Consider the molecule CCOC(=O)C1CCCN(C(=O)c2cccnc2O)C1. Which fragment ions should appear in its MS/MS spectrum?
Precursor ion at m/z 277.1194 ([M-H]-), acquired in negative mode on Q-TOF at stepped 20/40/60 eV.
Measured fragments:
strong (>30%): 94.0301 [C5H4NO-] 137.0359 [C6H5N2O2-] 163.0513 [C8H7N2O2-] 277.1191 [C14H17N2O4-]
medium (5-30%): 119.0248 [C6H3N2O-] 127.0766 [C7H11O2-] 205.0988 [C11H13N2O2-] 231.0768 [C12H11N2O3-]
Collision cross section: 165.1
